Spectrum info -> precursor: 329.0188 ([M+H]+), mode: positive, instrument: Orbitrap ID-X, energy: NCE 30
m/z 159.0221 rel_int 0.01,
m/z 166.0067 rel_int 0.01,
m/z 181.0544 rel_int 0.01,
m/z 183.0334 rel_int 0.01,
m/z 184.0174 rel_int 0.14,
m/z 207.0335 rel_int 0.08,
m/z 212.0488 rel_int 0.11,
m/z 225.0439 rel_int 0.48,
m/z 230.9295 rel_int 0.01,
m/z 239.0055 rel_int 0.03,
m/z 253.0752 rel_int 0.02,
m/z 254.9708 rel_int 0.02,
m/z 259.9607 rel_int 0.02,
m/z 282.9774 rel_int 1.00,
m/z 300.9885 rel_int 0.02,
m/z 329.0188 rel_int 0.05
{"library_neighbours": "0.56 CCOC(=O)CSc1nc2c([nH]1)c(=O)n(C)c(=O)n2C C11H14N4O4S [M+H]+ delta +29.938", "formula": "C11H12N4O2S3", "precursor_ion": "C11H13N4O2S3+", "name": "ethyl 2-(methylsulfanyl)-4-[(5-methyl-1,3,4-thiadiazol-2-yl)sulfanyl]-5-pyrimidinecarboxylate", "smiles": "CCOC(=O)c1cnc(SC)nc1Sc1nnc(C)s1"}
